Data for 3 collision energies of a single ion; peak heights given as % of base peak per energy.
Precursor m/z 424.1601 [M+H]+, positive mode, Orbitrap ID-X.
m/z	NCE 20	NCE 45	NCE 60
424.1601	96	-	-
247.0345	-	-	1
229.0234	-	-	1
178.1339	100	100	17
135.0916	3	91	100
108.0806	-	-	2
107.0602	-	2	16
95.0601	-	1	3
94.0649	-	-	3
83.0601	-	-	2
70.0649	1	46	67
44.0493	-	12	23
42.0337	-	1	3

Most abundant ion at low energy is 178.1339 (C10H16N3+); at high energy it is 135.0916 (C8H11N2+).
Formula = C22H22FN5OS
Smiles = Cc1[nH]ncc1C1CCN(Cc2nc3cc(-c4ccc(F)cc4)sc3c(=O)[nH]2)CC1
